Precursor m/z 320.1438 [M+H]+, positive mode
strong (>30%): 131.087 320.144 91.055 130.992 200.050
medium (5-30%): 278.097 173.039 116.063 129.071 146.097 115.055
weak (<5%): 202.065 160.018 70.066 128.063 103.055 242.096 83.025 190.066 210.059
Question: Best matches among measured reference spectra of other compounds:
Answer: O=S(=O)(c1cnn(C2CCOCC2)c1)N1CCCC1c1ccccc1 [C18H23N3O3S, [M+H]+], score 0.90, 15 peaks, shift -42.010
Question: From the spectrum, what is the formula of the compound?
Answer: C16H21N3O2S
Question: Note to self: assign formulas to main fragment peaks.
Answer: 278.097 C13H16N3O2S+, 146.097 C10H12N+, 131.087 C10H11+, 130.992 C3H3N2O2S+, 129.071 C10H9+, 116.063 C9H8+, 115.055 C9H7+, 91.055 C7H7+
Question: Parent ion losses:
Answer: C3H6 (propene) to 278.097
Question: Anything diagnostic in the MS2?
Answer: 91.055 = benzyl/tropylium; 70.066 = pyrrolinium (proline/pyrrolidine immonium)
Question: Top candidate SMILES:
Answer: CC(C)n1cc(S(=O)(=O)N2CCCC2c2ccccc2)cn1
Question: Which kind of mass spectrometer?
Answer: Bruker timsTOF Pro 2
Question: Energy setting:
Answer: 20/40/60 eV combined
Question: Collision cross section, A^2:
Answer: 171.0
